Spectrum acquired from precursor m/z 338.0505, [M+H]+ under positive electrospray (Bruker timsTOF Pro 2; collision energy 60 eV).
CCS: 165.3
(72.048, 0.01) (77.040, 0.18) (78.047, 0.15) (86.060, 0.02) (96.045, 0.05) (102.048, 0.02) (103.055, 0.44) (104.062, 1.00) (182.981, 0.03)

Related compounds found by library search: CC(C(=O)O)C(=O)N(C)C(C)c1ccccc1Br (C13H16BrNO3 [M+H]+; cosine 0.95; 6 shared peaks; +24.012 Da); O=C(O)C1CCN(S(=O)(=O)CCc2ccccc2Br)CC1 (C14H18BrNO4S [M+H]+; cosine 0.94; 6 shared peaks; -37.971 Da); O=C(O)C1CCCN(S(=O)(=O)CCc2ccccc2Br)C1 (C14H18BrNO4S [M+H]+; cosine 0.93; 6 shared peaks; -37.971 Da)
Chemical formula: C14H16BrN3O2
Identify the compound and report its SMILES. Cc1noc(C)c1NC(=O)NC(C)c1ccccc1Br
